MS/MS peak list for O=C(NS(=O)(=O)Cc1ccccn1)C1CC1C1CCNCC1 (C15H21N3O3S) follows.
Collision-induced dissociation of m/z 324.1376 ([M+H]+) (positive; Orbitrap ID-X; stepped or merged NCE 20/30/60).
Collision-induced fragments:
strong (>30%): 152.1068
medium (5-30%): 169.1335 84.0441 108.0442 96.0805 156.0111 108.0805 110.0598
